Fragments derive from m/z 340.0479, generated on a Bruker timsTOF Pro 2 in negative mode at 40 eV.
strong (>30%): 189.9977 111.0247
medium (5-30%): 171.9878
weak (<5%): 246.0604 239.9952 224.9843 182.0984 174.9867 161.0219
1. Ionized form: [M-H]-
2. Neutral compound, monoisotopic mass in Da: 341.0545
3. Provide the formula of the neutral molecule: C12H14F3NO5S
4. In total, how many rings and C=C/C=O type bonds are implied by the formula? 5
5. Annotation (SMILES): CC(C)C(NS(=O)(=O)c1cc(F)ccc1OC(F)F)C(=O)O
6. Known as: (2R)-2-[2-(difluoromethoxy)-5-fluorobenzenesulfonamido]-3-methylbutanoic acid
